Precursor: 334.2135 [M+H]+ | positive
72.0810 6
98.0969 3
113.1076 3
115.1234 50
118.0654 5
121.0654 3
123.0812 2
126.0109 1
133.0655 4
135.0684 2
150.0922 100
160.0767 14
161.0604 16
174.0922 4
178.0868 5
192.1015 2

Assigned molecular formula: C18H27N3O3. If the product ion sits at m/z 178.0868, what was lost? C8H16N2O. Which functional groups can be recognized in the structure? amide; methoxy; tertiary amine; benzene ring; piperazine. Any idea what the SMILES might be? c1ccc(OC)cc1CC(NC(C)=O)C(=O)N1CCN(C)CC1C. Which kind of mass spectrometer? Bruker timsTOF Pro 2. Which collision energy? 40 eV. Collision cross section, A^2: 177.2.
